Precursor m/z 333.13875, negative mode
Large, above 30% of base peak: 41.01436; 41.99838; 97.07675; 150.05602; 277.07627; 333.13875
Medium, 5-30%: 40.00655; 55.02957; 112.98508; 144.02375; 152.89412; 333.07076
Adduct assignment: [M-H]-
What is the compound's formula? C16H22N4O2S
Which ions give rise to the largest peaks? 277.07627 C12H13N4O2S-, 150.05602 C8H8NO2-, 41.99838 CNO-
Identify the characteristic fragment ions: 41.99838 = cyanate
Which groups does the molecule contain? amide, methoxy, thioether, benzene ring
Putative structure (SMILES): c1(CNC(=O)c2ccc(OC)cc2)nnc(SC)n1CCCC
MS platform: Orbitrap ID-X, MSn scans merged into one pseudo-MS2
Energy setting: stepped or merged NCE 20/30/40/60
